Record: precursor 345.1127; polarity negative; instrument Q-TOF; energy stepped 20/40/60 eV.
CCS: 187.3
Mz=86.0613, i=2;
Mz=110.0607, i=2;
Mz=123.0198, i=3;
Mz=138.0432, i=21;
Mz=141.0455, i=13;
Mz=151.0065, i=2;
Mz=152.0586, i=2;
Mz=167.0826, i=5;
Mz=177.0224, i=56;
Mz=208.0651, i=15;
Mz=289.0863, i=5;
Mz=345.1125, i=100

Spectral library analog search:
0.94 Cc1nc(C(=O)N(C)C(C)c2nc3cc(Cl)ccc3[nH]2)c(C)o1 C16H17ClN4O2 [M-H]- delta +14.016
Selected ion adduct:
[M-H]-
Which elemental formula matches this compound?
C17H19ClN4O2
Compound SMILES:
CCc1nc(C(=O)N(C)C(C)c2nc3cc(Cl)ccc3[nH]2)c(C)o1
